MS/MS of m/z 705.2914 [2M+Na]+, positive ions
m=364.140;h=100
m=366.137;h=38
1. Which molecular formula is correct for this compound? C16H24ClN3O3
2. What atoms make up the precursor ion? C32H48Cl2N6NaO6+
3. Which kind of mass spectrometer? Bruker timsTOF Pro 2
4. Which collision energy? 40 eV
5. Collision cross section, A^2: 262.3
